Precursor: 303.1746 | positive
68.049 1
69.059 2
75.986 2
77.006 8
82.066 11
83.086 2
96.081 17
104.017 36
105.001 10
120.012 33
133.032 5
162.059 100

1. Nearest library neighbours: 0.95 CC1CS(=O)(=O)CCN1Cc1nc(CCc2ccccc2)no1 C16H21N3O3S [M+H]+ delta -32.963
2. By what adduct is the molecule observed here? [M+H]+
3. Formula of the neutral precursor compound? C14H26N2O3S
4. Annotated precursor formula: C14H27N2O3S+
5. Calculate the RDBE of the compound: 3
6. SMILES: C1(N(C)C(=O)CN2CCS(=O)(=O)CC2C)CCCCC1
7. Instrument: Bruker timsTOF Pro 2
8. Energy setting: 60 eV
9. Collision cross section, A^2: 177.2
